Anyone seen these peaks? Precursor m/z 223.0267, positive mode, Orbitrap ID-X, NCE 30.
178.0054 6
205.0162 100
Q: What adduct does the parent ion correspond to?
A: [M+H]+
Q: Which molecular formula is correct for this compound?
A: C10H7ClN2O2
Q: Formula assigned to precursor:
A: C10H8ClN2O2+
Q: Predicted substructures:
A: carboxylic acid; benzene ring; pyrazole; aryl chloride
Q: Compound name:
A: 5-(3-chlorophenyl)-1H-pyrazole-4-carboxylic acid
Q: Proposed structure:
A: O=C(O)c1cn[nH]c1-c1cccc(Cl)c1
